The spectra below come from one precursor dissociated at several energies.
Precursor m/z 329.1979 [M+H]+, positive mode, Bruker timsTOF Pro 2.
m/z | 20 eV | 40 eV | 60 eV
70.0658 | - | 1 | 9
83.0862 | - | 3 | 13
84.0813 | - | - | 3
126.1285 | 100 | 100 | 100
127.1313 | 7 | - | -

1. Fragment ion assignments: 126.1285 C8H16N+; 83.0862 C6H11+
2. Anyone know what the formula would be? C18H24N4O2
3. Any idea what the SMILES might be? CC(=O)Nc1ccc(-c2noc(C(C)N3C(C)CCC3C)n2)cc1
